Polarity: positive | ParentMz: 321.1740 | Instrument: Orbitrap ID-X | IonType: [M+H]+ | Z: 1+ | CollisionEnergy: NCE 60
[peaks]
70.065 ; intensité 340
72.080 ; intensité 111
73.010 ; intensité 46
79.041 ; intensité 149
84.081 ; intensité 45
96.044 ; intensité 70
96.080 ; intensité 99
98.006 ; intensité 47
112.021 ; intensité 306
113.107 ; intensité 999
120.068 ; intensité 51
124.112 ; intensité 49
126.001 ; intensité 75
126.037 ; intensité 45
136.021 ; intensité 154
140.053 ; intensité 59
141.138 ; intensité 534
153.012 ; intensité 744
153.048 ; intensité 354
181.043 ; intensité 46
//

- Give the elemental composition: C16H24N4OS
- Connectivity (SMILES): Cc1nsc(NC2CC2)c1C(=O)N1CCC(N2CCCC2)C1
